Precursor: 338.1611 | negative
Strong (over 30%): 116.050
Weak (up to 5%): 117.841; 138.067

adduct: [M-H]-
neutral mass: 339.1695
candidate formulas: C17H25NO6 (+0.6 ppm), C10H22F5N5O2 (-2.9 ppm), C18H21N5O2 (-3.4 ppm), C9H23FN9O2P (-3.7 ppm), C13H27ClFN5S (+7.1 ppm); 31 CHNOPSFCl formulas within 10 ppm
formula: C18H21N5O2
fragments: 116.050 C8H6N-
name: 5-[1-(1-ethyl-1H-indole-2-carbonyl)piperidin-4-yl]-2,3-dihydro-1H-1,2,4-triazol-3-one
smiles: CCn1c(C(=O)N2CCC(c3nc(=O)[nH][nH]3)CC2)cc2ccccc21
instrument: Bruker timsTOF Pro 2
collision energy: 60 eV
ccs: 201.4
